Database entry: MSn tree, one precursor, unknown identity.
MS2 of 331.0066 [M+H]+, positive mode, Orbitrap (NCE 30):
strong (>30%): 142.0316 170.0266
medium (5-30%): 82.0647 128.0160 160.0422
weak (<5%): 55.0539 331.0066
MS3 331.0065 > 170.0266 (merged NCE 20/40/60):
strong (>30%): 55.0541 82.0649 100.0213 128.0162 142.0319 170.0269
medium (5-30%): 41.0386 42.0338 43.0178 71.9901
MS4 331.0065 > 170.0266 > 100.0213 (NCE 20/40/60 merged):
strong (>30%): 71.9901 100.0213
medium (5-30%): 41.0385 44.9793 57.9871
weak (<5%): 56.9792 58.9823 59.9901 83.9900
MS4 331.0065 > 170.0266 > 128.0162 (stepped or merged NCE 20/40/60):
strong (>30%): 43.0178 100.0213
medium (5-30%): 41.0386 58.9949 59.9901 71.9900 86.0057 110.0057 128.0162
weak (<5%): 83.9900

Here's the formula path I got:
C13H13Cl2N2O2S+ -(C6H5Cl2N)-> C7H8NO2S+ -(C3H2O2)-> C4H6NS+
C13H13Cl2N2O2S+ -(C6H5Cl2N)-> C7H8NO2S+ -(C2H2O)-> C5H6NOS+
Formula	C13H12Cl2N2O2S
Smiles	Cc1nc(SCC(=O)Nc2ccc(Cl)cc2Cl)oc1C
